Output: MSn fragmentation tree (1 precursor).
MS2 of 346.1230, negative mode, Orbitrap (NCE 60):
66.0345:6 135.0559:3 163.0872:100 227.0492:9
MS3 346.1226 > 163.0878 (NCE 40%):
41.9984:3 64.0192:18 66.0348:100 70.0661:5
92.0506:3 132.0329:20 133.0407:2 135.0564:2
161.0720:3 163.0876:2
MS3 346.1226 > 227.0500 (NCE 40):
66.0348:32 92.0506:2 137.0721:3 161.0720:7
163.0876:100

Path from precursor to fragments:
C17H20N3O3S- -(C8H9NO2S)-> C9H11N2O-
Q: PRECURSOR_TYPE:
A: [M-H]-
Q: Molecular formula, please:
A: C17H21N3O3S
Q: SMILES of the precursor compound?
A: CCc1ccccc1NS(=O)(=O)c1cc2n(c1)CCN(CC)C2=O
Q: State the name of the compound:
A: 2-ETHYL-N-(2-ETHYLPHENYL)-1-OXO-1H,2H,3H,4H-PYRROLO[1,2-A]PYRAZINE-7-SULFONAMIDE
